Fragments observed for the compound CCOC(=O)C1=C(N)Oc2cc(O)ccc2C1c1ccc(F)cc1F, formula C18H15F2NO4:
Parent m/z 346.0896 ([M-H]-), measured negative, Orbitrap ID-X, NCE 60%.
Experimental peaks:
| mz | INTENSITY | assignment |
| --- | --- | --- |
| 65.998 | 100 | C3NO- |
| 213.035 | 56 | C13H6FO2- |
| 231.046 | 41 |  |
| 193.029 | 39 | C13H5O2- |
| 185.040 | 18 |  |
| 186.019 | 7 | C10H4NO3- |
| 93.014 | 6 |  |
